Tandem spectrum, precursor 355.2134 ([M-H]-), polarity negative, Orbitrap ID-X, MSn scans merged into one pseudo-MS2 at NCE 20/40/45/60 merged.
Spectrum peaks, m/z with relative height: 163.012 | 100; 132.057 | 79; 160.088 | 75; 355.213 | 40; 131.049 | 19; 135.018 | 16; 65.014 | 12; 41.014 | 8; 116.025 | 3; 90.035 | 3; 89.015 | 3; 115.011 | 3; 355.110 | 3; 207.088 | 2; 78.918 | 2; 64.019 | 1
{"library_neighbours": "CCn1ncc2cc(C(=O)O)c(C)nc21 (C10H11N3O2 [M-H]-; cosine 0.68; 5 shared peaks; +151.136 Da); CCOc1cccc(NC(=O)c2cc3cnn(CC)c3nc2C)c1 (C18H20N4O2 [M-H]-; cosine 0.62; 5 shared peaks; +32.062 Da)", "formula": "C20H28N4O2", "groups": "amide, pyridine, pyrazole", "smiles": "C1CC2(CCOCC2)CCC1NC(=O)c1cc2cnn(CC)c2nc1C"}
